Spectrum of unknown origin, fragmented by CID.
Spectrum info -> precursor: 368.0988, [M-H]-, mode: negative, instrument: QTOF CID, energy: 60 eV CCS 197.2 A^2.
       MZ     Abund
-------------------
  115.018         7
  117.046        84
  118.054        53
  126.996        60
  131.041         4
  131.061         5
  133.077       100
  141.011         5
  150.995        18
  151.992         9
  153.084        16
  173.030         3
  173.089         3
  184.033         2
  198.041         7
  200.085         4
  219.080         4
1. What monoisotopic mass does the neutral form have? 369.1056
2. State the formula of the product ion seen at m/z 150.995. C8H4ClO-
3. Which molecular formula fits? C17H18ClF2N3O2
4. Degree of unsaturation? 9
5. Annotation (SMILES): CC(C)Cn1cc(C(F)F)c(C(=O)NC2COc3c(Cl)cccc32)n1
